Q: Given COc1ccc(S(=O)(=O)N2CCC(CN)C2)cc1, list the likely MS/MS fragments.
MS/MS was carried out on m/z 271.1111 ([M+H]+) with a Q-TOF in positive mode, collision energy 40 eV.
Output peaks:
+++ [>30%]: 77.040 92.027 107.050 123.045 171.012. ++ [5-30%]: 79.055 82.066 135.057.
